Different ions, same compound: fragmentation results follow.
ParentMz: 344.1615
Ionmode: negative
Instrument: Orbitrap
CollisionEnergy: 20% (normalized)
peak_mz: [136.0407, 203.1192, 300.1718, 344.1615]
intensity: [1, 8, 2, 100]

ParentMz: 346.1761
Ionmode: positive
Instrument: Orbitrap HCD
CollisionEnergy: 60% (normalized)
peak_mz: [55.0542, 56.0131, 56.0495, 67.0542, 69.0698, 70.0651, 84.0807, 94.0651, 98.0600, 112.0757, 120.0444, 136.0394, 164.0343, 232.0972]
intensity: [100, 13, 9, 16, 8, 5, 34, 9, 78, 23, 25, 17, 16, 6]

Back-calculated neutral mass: 345.1688 from 344.1615 as [M-H]-; 345.1688 from 346.1761 as [M+H]+.
Q: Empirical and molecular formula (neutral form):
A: C18H23N3O4
Q: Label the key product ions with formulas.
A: from the [M-H]- precursor, 203.1192 C12H15N2O-
Q: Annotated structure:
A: O=C(O)c1ccc(NC(=O)C2CCN(C(=O)N3CCCC3)CC2)cc1
